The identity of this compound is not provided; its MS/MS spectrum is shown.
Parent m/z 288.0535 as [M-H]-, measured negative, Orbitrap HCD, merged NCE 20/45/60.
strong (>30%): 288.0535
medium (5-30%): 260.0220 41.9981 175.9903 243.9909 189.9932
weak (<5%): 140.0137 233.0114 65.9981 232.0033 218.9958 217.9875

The [M-H]- assignment implies a neutral mass of 288.0535 + 1.0073 = 289.0608 Da.
Mass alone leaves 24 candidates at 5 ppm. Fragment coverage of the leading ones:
C13H12N3O3P -2.9 ppm, 100%
C14H12ClN3O2 -3.6 ppm, 100%
C11H15NO6S -4.3 ppm, 78%
C7H11F4N5OS -4.4 ppm, 98%
C6H14Cl2FN7O -4.6 ppm, 84%
Tied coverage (C14H12ClN3O2 / C13H12N3O3P). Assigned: C14H12ClN3O2 | -3.6 ppm | RDBE 10
Fragments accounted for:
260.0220 C12H7ClN3O2-, loss of ethylene (C2H4)
243.9909 C11H3ClN3O2-, loss of C3H8
233.0114 C11H6ClN2O2-, loss of C3H5N
189.9932 C9H3ClN2O-, loss of C5H8NO
41.9981 CNO-, loss of C13H11ClN2O; cyanate
Fragmentation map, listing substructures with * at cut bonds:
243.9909 *NC(*)c1nc(=O)c2oc3ccc(Cl)cc3c2[nH]1
233.0114 *C(*)c1nc(=O)c2oc3ccc(Cl)cc3c2[nH]1
Structure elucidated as O=c1nc(C2CCCN2)[nH]c2c1oc1ccc(Cl)cc12; its formula is C14H12ClN3O2.
Configuration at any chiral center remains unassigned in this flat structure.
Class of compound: Benzofurans
